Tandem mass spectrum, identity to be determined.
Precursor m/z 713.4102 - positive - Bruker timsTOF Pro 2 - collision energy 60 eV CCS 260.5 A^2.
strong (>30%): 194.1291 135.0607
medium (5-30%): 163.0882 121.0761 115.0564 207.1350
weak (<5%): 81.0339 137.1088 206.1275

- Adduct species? [2M+H]+
- Determine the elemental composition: C20H25FN4O
- SMILES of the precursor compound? CN1C(=O)CCC(CNC2CCc3ccc(F)cc32)C1c1cnn(C)c1
